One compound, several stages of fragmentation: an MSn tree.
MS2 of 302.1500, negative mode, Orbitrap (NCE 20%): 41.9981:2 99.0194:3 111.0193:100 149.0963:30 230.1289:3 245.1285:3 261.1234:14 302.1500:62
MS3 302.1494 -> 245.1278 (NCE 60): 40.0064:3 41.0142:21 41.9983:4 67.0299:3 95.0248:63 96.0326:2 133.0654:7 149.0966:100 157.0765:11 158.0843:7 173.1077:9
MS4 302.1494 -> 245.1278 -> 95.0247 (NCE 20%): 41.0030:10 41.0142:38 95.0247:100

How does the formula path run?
C16H20N3O3- -(C2H3NO)-> C14H17N2O2-
Question: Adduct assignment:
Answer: [M-H]-
Question: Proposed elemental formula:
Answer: C16H21N3O3
Question: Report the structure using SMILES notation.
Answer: Cc1nonc1NC(=O)C(C)Oc1ccc(C(C)(C)C)cc1
